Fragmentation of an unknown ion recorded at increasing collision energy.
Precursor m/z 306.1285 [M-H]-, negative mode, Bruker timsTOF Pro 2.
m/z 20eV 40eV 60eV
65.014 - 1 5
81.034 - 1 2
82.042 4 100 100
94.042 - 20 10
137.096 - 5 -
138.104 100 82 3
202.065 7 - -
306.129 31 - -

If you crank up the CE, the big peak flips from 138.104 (C7H12N3-) to 82.042 (C3H4N3-).
Question: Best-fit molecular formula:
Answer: C15H21N3O2S
Question: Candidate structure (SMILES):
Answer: CC(C)Cn1nccc1NS(=O)(=O)CCc1ccccc1
